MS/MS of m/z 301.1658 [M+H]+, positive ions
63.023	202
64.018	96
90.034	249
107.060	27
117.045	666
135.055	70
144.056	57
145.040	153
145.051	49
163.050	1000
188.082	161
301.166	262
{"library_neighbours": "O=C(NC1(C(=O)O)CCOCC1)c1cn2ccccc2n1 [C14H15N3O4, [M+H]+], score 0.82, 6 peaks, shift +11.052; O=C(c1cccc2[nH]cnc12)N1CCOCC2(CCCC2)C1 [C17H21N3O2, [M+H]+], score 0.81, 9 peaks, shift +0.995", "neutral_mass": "300.1586", "candidate_formulas": "C12H25FO7 (+0.3 ppm), C16H20N4O2 (-0.3 ppm), C13H24ClF3N2 (+1.7 ppm), C11H20F4N4O (+4.0 ppm), C13H21FN4O3 (-4.1 ppm); 15 CHNOPSFCl formulas within 5 ppm", "formula": "C16H20N4O2", "precursor_ion": "C16H21N4O2+", "groups": "amide; lactam; pyridine; piperazine", "smiles": "CC(C)CC1C(=O)NCCN1C(=O)c1cc2cnccc2[nH]1", "instrument": "Orbitrap ID-X, MSn scans merged into one pseudo-MS2", "collision_energy": "NCE 20/40/45/60 merged"}
